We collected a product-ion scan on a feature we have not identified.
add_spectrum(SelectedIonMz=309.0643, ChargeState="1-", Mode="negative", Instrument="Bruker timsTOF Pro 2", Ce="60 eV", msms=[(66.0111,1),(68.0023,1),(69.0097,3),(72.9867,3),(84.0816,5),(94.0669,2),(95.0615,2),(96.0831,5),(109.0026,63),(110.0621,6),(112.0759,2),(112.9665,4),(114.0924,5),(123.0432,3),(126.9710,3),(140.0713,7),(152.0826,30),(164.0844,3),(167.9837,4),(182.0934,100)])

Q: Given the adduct [M-H]-, what is the neutral mass? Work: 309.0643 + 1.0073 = 310.0716 Da.
formula_candidates=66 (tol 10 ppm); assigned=C10H13F3N4O2S; error=+1.4 ppm; rdbe=5
Fragment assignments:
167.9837 C3HF3N3S-, loss of C7H11NO2
140.0713 C7H10NO2-, loss of C3H2F3N3S
114.0924 C6H12NO-, loss of C4F3N3OS
96.0831 C6H10N-, loss of C4H2F3N3O2S
84.0816 C5H10N-, loss of C5H2F3N3O2S
69.0097 C2HN2O-, loss of C8H11F3N2OS
Solution: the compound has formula C10H13F3N4O2S and SMILES CCC1COCCN1C(=O)Nc1nnc(C(F)(F)F)s1.
